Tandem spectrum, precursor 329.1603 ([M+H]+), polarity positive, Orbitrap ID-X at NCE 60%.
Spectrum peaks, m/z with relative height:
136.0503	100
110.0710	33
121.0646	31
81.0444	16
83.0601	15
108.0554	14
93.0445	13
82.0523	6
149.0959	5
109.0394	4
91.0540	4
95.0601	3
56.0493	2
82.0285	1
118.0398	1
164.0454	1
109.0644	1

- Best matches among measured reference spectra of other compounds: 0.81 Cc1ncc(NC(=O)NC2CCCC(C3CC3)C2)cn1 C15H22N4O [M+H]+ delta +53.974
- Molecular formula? C17H20N4O3
- Write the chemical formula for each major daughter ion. 136.0503 C6H6N3O+; 121.0646 C8H9O+; 110.0710 C5H8N3+; 83.0601 C4H7N2+; 81.0444 C4H5N2+
- Molecular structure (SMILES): COc1cccc(CCCN2C(=O)NC(Cc3cnc[nH]3)C2=O)c1
